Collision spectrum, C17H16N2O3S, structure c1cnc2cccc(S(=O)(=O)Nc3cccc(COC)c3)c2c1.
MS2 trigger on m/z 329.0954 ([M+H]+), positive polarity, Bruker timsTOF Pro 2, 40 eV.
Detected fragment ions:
107.0735	15	C7H9N+
125.0159	10
129.0581	100	C9H7N+
153.0107	53
204.0815	6
205.0870	6
206.0972	16
217.0892	7
218.0856	10
230.0846	8
231.0925	37
232.0993	19
233.1068	12
246.0792	6
262.0563	6
Collision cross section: 167.4
